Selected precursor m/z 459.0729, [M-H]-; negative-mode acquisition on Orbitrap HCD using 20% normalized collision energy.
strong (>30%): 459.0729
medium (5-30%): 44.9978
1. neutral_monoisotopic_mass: 460.0817
2. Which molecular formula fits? C21H15F3N4O3S
3. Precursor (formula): C21H14F3N4O3S-
4. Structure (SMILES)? O=C(NCc1ccc(S(=O)(=O)c2cccc(C(F)(F)F)c2)cc1)c1cnc2[nH]ncc2c1
